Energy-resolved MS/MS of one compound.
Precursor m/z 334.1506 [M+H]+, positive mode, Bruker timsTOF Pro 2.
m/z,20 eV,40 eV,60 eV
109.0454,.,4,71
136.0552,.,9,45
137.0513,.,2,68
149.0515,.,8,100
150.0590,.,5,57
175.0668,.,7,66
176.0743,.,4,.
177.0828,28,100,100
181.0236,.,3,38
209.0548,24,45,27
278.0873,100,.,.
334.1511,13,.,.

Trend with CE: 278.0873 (C12H13FN5S+) dominant early, 149.0515 (C8H6FN2+) dominant late.
Question: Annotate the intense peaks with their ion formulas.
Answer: 278.0873 C12H13FN5S+, 209.0548 C10H10FN2S+, 181.0236 C8H6FN2S+, 177.0828 C10H10FN2+, 175.0668 C10H8FN2+, 150.0590 C8H7FN2+, 149.0515 C8H6FN2+, 137.0513 C7H6FN2+
Question: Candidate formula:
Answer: C16H20FN5S
Question: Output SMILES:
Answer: CCn1c(CSc2nncn2C(C)(C)C)nc2c(F)cccc21
